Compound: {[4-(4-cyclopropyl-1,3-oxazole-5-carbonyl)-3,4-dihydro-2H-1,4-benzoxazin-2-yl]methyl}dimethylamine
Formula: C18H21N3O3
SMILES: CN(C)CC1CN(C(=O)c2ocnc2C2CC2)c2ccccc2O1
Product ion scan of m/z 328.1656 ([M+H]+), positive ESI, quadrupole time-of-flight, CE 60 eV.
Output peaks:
77.039 8 C6H5+
78.035 4 C5H4N+
80.050 67 C5H6N+
81.034 69 C5H5O+
84.082 21 C5H10N+
93.034 4 C6H5O+
108.045 100 C6H6NO+
109.028 3
118.066 4 C8H8N+
120.045 35 C7H6NO+
146.061 16 C9H8NO+
Collision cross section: 174.6
